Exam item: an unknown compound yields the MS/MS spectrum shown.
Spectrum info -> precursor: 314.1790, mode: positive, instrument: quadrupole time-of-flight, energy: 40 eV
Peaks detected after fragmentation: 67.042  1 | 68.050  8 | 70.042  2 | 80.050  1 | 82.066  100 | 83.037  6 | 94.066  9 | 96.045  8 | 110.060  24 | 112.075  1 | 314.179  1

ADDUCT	[M+H]+
NEUTRAL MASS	313.1712
FORMULA	C16H27NO3S
RDBE	4
SMILES	Cc1noc(C)c1CS(=O)(=O)CCC1CC(C)CC(C)C1
